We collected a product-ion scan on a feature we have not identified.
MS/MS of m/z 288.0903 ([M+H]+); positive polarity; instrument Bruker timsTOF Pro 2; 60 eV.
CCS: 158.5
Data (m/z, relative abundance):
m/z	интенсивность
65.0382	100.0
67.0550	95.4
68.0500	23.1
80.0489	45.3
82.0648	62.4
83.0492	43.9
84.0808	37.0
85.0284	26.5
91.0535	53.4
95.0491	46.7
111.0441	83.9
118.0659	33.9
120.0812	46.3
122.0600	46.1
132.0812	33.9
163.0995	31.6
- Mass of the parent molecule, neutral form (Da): 287.0827
- formula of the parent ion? C12H18NO5S+
- Major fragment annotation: 111.0441 C6H7O2+, 67.0550 C5H7+, 65.0382 C5H5+
- Give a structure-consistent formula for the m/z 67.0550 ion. C5H7+
- What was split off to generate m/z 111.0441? C6H11NO3S
- What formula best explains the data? C12H17NO5S
- IHD? 5
- Functional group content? carboxylic acid; sulfonamide; pyrrolidine; furan
- Annotated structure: Cc1cc(S(=O)(=O)N2CC(C)C(C(=O)O)C2)c(C)o1
